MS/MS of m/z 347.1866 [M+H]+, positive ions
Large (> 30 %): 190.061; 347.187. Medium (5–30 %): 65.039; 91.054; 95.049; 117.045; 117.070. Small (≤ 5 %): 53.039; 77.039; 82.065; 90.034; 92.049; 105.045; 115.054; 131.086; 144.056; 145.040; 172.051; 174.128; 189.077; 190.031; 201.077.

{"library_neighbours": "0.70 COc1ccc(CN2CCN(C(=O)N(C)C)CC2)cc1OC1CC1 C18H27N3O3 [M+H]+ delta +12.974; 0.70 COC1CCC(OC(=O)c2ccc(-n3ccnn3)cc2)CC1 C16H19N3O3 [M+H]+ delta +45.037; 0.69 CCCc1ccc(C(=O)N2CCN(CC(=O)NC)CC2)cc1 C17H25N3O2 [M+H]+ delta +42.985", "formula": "C21H22N4O", "fragments": "117.070 C9H9+, 95.049 C6H7O+, 92.049 C6H6N+, 91.054 C7H7+, 65.039 C5H5+", "diagnostic_ions": "91.054 = benzyl/tropylium, 77.039 = phenyl", "smiles": "O=C(c1ncn(-c2ccccc2)n1)N1CCC(Cc2ccccc2)CC1", "instrument": "Orbitrap ID-X, MSn scans merged into one pseudo-MS2", "collision_energy": "NCE 20/40/45/60 merged"}
